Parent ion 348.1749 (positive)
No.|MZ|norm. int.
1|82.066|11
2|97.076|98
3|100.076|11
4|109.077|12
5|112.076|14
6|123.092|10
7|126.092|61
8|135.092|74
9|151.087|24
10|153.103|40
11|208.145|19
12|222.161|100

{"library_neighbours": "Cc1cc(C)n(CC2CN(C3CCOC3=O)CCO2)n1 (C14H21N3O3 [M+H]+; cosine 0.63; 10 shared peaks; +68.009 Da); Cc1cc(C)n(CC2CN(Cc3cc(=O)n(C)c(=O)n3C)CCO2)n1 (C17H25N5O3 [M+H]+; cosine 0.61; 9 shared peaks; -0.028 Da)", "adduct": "[M+H]+", "neutral_mass": "347.1667", "formula": "C18H25N3O2S", "precursor_ion": "C18H26N3O2S+", "groups": "tertiary amine; benzene ring; morpholine; pyrazole", "smiles": "Cc1cc(C)n(CC2CN(CCS(=O)c3ccccc3)CCO2)n1", "name": "4-[2-(benzenesulfinyl)ethyl]-2-[(3,5-dimethyl-1H-pyrazol-1-yl)methyl]morpholine", "instrument": "Bruker timsTOF Pro 2", "collision_energy": "40 eV", "ccs": "179.0"}
